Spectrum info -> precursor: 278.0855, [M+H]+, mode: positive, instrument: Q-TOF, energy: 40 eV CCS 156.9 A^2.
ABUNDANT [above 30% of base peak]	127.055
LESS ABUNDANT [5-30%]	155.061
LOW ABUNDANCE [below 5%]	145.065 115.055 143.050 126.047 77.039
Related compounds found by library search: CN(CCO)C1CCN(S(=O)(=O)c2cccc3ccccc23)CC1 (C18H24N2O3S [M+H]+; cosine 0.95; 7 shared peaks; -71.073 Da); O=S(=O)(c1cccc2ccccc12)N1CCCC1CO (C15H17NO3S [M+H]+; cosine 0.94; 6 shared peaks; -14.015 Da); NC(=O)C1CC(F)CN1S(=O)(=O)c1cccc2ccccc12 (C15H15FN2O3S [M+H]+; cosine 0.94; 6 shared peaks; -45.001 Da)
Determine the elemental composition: C14H15NO3S
What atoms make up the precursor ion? C14H16NO3S+
Ring/double-bond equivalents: 8
Translate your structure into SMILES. O=S(=O)(c1cccc2ccccc12)N1CC(CO)C1
Any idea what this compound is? [1-(naphthalene-1-sulfonyl)azetidin-3-yl]methanol
